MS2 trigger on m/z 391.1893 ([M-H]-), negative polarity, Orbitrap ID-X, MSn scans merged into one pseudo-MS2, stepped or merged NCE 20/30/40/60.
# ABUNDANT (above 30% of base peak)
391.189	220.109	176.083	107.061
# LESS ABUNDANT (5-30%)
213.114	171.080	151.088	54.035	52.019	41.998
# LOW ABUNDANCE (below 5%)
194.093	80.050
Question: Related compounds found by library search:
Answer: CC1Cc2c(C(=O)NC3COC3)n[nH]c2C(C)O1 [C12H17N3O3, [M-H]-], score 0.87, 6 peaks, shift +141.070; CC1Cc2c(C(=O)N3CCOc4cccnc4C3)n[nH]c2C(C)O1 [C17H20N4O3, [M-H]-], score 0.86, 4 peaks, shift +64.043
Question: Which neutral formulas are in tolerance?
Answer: C14H30F2N2O8 (-1.1 ppm), C21H24N6O2 (+1.3 ppm), C16H25ClN10 (+3.5 ppm), C26H26F2O (+3.6 ppm), C15H26F2N6O4 (-4.5 ppm); 43 CHNOPSFCl formulas within 5 ppm
Question: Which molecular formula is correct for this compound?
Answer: C21H24N6O2
Question: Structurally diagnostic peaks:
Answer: 41.998 = cyanate
Question: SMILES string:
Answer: CC1Cc2c(C(=O)N3CCn4c(Cc5ccccc5)nnc4C3)n[nH]c2C(C)O1
